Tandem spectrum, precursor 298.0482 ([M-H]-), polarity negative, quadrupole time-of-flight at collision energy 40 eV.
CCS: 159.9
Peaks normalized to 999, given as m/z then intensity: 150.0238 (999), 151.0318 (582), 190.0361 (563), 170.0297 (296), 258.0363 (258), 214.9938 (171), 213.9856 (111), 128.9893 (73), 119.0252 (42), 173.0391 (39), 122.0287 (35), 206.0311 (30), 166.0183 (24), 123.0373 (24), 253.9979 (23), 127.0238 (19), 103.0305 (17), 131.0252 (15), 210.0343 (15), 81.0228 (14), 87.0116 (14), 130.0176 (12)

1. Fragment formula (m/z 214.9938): C7H4FN2O3S-
2. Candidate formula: C9H12F3N3O3S
3. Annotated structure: CN(C)S(=O)(=O)c1c[nH]c(C(=O)NCC(F)(F)F)c1
4. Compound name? 4-(dimethylsulfamoyl)-N-(2,2,2-trifluoroethyl)-1H-pyrrole-2-carboxamide
